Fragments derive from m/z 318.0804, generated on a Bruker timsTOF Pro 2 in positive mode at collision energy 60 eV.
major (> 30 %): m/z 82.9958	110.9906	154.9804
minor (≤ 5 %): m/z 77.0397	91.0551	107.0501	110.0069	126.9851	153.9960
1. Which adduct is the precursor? [M+H]+
2. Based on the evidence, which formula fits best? C16H15NO4S
3. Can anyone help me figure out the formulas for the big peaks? 154.9804 C6H3O3S+; 153.9960 C6H4NO2S+; 110.9906 C5H3OS+; 110.0069 C5H4NS+; 82.9958 C4H3S+
4. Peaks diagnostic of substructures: 77.0397 = phenyl
5. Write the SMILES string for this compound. CC1COc2ccccc2CN1C(=O)c1ccc(C(=O)O)s1
6. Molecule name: 5-(3-methyl-2,3,4,5-tetrahydro-1,4-benzoxazepine-4-carbonyl)thiophene-2-carboxylic acid
